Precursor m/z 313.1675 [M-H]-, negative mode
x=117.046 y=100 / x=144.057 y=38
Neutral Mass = 314.1743
Formula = C17H22N4O2
Smiles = CC1CN(C(=O)CCNc2ncnc3ccccc23)CC(C)O1
Name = 1-(2,6-dimethylmorpholin-4-yl)-3-[(quinazolin-4-yl)amino]propan-1-one
Instrument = Bruker timsTOF Pro 2
Collision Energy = 60 eV
Ccs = 174.1
